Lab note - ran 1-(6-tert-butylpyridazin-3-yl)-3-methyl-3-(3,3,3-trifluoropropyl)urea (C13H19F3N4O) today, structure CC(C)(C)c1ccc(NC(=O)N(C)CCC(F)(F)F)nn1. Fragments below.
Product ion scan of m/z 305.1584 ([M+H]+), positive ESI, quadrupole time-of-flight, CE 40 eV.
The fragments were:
dominant (30-100%): 178.0982 [C9H12N3O+]
intermediate (5-30%): 90.0350 163.0746
minor (0-5%): 128.0686 [C4H9F3N+] 154.0480 [C5H7F3NO+]
Collision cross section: 169.6
